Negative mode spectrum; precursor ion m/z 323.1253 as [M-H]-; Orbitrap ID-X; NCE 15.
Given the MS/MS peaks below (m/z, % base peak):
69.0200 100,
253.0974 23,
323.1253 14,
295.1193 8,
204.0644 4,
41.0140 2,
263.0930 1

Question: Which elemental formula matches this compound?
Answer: C16H16N6O2
Question: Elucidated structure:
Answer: COc1ncccc1NC(=O)C(Cc1ccccc1)n1cnnn1
